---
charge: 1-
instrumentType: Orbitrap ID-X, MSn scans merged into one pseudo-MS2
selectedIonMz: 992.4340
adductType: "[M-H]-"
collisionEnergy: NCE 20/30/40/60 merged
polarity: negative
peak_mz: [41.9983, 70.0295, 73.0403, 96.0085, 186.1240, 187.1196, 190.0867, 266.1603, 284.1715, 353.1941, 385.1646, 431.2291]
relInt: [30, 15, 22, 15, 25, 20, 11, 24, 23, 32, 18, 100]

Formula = C43H67N11O12S2
Np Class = Amino acids and Peptides; Oligopeptides
Smiles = c1cc(CC2NC(=O)CCSSCC(C(=O)N3CCCC3C(=O)NC(CCCN)C(=O)NCC(N)=O)NC(=O)C(CC(N)=O)NC(=O)C(C(C)O)NC(=O)C(C(C)CC)NC2=O)ccc1OCC
Name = Atosiban
Reported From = Taiwanofungus camphoratus
